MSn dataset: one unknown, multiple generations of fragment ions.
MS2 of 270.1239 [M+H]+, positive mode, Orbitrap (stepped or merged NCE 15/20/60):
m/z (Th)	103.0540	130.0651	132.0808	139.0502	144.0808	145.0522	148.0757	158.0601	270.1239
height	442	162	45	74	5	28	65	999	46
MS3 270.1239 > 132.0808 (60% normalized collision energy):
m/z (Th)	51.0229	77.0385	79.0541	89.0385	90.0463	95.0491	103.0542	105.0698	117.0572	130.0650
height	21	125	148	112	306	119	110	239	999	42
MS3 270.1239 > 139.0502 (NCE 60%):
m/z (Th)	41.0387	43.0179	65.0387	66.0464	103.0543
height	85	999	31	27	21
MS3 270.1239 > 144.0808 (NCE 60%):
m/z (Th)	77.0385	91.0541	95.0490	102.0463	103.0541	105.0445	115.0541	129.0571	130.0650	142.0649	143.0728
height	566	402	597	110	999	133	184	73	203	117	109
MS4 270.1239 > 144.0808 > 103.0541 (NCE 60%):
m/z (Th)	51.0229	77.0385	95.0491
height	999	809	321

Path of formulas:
C15H16N3O2+ -(C6H6N2O2)-> C9H10N+
C15H16N3O2+ -(C9H9N)-> C6H7N2O2+
Deduce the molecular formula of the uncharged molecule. C15H15N3O2
Molecular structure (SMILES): Cc1ccc2[nH]c(C(=O)NCc3cc(C)on3)cc2c1
